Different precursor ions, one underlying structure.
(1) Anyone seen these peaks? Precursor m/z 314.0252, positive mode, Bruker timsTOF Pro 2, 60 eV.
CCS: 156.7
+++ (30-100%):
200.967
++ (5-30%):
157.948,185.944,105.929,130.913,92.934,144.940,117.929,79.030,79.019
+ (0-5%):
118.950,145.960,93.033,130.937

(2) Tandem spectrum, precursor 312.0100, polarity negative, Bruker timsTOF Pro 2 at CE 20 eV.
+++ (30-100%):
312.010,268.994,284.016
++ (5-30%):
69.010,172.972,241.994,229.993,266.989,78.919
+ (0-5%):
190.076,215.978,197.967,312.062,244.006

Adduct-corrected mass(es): 313.0179 from 314.0252 as [M+H]+, 313.0173 from 312.0100 as [M-H]-.
{"formula": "C10H12BrN5O2", "fragments": "from the [M+H]+ precursor, 200.967 C6H6BrN2O+; 157.948 C4H3BrN2+; 144.940 C3H2BrN2+", "smiles": "CCc1n[nH]c(C(=O)N(C)Cc2ncon2)c1Br"}
